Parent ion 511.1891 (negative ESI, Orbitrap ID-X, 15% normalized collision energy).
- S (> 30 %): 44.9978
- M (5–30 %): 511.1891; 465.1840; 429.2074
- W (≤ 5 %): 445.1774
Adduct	[M+HCOO]-
Formula	C25H32ClFO5
Class	Lipids and lipid-like molecules > Steroids and steroid derivatives > Pregnane steroids
Smiles	CCC(=O)OC1(C(=O)CCl)C(C)CC2C3CCC4=CC(=O)C=CC4(C)C3(F)C(O)CC21C
Name	Clobetasol propionate
